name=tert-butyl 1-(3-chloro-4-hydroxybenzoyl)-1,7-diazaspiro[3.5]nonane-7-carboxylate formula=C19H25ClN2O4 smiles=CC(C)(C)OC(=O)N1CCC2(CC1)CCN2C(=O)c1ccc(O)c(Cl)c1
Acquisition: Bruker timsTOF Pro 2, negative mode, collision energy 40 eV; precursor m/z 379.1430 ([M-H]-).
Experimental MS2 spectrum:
peak_mz 126.9954 intensity 2
peak_mz 170.0017 intensity 6
peak_mz 182.0015 intensity 49
peak_mz 243.1129 intensity 6
peak_mz 250.0631 intensity 12
peak_mz 251.0624 intensity 3
peak_mz 279.0908 intensity 100
